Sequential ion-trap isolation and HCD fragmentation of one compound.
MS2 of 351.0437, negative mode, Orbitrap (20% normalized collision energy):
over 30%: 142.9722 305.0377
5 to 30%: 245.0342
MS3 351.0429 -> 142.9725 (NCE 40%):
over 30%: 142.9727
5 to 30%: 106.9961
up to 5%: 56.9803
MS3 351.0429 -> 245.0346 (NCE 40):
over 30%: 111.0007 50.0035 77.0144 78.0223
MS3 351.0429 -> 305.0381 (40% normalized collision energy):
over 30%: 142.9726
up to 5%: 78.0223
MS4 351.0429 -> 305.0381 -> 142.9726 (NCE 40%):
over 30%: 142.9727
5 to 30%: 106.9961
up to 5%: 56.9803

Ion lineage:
C13H12ClN6O2S- -(C7H8N6O2)-> C6H4ClS-
C13H12ClN6O2S- -(CH2O2)-> C12H10ClN6S- -(C6H6N6)-> C6H4ClS-
ADDUCT: [M+HCOO]-
FORMULA: C12H11ClN6S
SMILES: Clc1ccc(SCCNc2ccc3nnnn3n2)cc1
